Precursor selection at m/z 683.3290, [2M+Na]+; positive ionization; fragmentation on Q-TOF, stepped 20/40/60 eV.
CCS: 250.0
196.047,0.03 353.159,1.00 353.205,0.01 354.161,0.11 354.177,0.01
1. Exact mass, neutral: 330.1692
2. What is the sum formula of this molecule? C17H22N4O3
3. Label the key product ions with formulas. 353.159 C17H22N4NaO3+
